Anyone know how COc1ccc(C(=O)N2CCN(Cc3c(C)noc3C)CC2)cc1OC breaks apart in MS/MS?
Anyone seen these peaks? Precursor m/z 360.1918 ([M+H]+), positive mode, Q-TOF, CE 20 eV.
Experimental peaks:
above 30% of base peak: m/z 165.056
5-30%: m/z 110.061,251.140,360.192
